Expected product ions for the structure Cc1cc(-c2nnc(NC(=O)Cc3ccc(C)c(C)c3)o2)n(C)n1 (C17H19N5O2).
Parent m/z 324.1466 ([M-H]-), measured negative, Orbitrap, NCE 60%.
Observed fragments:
41.0140 63
54.0343 10
68.0009 20
95.0606 10
106.0402 35
145.0648 25
163.0613 46
187.0862 100
